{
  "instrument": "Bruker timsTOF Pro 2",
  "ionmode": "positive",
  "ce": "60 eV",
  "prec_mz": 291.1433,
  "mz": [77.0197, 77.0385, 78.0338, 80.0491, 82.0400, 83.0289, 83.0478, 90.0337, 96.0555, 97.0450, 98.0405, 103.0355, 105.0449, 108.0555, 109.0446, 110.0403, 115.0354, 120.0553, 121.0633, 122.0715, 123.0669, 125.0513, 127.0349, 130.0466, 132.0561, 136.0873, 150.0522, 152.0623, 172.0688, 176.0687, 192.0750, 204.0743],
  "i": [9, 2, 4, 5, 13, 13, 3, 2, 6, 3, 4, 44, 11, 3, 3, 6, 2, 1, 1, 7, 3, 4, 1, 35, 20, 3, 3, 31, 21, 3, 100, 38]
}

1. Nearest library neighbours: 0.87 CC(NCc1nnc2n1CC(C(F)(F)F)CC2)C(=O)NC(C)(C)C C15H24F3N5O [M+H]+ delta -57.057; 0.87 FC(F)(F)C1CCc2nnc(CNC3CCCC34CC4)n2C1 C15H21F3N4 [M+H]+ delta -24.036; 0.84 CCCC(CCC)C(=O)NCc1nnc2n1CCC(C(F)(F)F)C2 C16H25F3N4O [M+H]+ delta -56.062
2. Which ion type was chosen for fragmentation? [M+H]+
3. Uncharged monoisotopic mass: 290.1354
4. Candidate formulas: C12H17F3N4O (+2.0 ppm), C9H19ClN8O (-3.5 ppm), C12H20F2N4S (-5.7 ppm), C12H23ClN4S (+9.7 ppm); 21 CHNOPSFCl formulas within 10 ppm
5. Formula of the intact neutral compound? C12H17F3N4O
6. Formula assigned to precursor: C12H18F3N4O+
7. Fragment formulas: 204.0743 C8H9F3N3+, 192.0750 C7H9F3N3+, 152.0623 C7H7FN3+, 132.0561 C7H6N3+, 103.0355 C5H5F2+
8. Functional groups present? amide; trifluoromethyl
9. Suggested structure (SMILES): CC(C)C(=O)NCc1nnc2n1CC(C(F)(F)F)CC2
